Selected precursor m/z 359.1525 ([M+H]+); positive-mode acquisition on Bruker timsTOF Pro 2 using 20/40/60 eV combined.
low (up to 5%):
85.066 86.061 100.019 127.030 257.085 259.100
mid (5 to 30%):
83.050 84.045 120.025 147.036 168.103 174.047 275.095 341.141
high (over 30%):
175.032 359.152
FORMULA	C18H19FN4O3
SMILES	O=C(NC1CCN(C2CCOCC2)C1=O)c1cc2nccnc2cc1F
